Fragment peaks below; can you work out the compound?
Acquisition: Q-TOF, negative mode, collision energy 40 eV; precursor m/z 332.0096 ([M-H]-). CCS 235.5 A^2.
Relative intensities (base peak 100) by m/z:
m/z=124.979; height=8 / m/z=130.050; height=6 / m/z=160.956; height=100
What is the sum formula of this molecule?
C13H13Cl2NO5
Molecular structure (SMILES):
O=C(O)C1CN(C(=O)COc2ccc(Cl)cc2Cl)CCO1
